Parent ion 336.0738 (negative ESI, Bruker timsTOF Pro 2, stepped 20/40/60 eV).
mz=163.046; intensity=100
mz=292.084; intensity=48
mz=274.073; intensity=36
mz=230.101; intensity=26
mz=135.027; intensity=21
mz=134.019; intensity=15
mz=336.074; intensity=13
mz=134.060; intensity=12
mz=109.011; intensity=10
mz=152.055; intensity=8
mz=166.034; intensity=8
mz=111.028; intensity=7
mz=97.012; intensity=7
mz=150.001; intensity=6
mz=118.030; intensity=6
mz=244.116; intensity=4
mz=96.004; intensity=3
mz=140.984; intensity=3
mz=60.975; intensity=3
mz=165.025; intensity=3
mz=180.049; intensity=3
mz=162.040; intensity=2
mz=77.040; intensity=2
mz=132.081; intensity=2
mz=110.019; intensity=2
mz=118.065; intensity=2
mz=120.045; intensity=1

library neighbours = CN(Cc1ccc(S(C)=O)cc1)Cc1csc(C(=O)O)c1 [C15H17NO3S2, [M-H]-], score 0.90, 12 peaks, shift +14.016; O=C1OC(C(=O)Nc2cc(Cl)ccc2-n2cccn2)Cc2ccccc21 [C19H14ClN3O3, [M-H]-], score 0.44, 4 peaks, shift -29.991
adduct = [M-H]-
formula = C16H19NO3S2
fragments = 292.084 C15H18NOS2-, 274.073 C15H16NS2-, 163.046 C9H9NS-
neutral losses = CO2 (carbon dioxide) to 292.084
groups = carboxylic acid; tertiary amine; benzene ring; thiophene
smiles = Cc1sc(C(=O)O)cc1CN(C)Cc1ccc(S(C)=O)cc1
